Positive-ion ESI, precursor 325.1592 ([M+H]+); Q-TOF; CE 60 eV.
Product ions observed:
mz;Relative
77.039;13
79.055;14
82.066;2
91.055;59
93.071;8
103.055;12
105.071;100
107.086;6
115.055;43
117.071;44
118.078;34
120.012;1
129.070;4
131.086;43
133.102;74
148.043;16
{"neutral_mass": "324.1508", "precursor_ion": "C16H25N2O3S+", "fragments": "133.102 C10H13+; 117.071 C9H9+; 115.055 C9H7+; 105.071 C8H9+; 91.055 C7H7+", "diagnostic_ions": "91.055 = benzyl/tropylium; 77.039 = phenyl", "formula": "C16H24N2O3S", "rdbe": "6", "groups": "amide; tertiary amine; benzene ring", "smiles": "Cc1cc(C)cc(C(C)NC(=O)CN2CCS(=O)(=O)CC2)c1"}
